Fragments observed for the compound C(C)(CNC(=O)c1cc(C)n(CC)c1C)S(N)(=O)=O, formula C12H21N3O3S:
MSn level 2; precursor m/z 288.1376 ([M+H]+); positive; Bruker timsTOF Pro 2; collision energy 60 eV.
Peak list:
mz,intensity
65.040,3
67.044,2
67.055,10
77.039,5
79.054,10
80.051,5
81.070,6
93.058,10
94.066,44
95.074,7
107.073,13
120.043,5
121.050,2
122.061,100
124.111,2
150.091,51
Ion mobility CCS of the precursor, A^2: 165.9
